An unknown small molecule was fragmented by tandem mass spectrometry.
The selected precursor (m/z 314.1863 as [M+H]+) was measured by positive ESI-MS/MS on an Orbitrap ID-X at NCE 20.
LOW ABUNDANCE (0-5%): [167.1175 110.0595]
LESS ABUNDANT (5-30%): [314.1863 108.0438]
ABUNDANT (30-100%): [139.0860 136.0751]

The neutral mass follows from [M+H]+ as 314.1863 - 1.0073 = 313.1790 Da.
Only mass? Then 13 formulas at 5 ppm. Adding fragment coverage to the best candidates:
C18H23N3O2 0.0 ppm, 100%
C15H24FN3O3 -3.7 ppm, 100%
C11H20FN9O +4.9 ppm, 100%
Fragment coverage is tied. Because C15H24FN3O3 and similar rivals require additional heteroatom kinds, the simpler C18H23N3O2 is chosen (0.0 ppm; RDBE 9).
Product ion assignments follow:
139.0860 C7H11N2O+, loss of C11H13NO
136.0751 C8H10NO+, loss of C10H14N2O
108.0438 C6H6NO+, loss of C12H18N2O
Confirmed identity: 3-[(2-ETHOXYPYRIDIN-3-YL)METHYL]-3-METHYL-1-(2-PHENYLETHYL)UREA, C18H23N3O2, CCOc1ncccc1CN(C)C(=O)NCCc1ccccc1
